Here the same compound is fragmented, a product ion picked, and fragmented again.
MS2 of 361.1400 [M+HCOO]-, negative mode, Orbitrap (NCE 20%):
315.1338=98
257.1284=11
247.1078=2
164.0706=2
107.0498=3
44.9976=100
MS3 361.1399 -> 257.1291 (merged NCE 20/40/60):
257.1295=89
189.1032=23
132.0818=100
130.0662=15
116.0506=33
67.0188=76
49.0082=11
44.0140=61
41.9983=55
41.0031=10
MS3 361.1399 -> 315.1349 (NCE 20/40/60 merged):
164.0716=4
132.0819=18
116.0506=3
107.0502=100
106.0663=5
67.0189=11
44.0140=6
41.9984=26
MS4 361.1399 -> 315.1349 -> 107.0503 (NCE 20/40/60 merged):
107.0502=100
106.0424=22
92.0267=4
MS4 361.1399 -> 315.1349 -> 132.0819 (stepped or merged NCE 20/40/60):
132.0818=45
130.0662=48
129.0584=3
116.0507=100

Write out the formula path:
C18H21N2O6- -(C3H4O4)-> C15H17N2O2-
C18H21N2O6- -(CH2O2)-> C17H19N2O4- -(C10H12N2O3)-> C7H7O-
C18H21N2O6- -(CH2O2)-> C17H19N2O4- -(C8H9NO4)-> C9H10N-
Formula: C17H20N2O4
Smiles: Cc1ccccc1OCC(=O)NCCCNC(=O)c1ccco1
